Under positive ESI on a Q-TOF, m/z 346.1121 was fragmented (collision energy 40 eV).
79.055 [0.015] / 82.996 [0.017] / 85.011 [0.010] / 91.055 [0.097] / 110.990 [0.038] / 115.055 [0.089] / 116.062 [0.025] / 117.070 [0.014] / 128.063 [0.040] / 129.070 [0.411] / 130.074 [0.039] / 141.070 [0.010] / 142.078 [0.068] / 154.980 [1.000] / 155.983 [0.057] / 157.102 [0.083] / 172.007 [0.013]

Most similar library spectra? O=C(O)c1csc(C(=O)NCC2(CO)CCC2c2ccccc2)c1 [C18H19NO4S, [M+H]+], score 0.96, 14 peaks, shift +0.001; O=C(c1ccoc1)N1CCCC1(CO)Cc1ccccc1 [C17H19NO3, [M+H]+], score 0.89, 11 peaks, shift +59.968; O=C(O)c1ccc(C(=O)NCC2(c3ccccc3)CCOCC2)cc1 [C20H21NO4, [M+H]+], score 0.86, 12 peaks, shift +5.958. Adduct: [M+H]+. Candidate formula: C18H19NO4S. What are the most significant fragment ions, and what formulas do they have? 157.102 C12H13+; 154.980 C6H3O3S+; 142.078 C11H10+; 129.070 C10H9+; 128.063 C10H8+; 115.055 C9H7+; 110.990 C5H3OS+; 91.055 C7H7+. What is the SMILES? O=C(NCC1(CO)CCC1c1ccccc1)c1csc(C(=O)O)c1.
